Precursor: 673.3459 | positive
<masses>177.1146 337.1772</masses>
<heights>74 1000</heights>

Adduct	[2M+H]+
Formula	C18H20N6O
Fragments	337.1772 C18H21N6O+, 177.1146 C9H13N4+
Smiles	Cc1cccc(-c2noc(CN3CCn4c(nnc4C4CC4)C3)n2)c1
Instrument	Bruker timsTOF Pro 2
Collision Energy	40 eV
Ccs	248.2
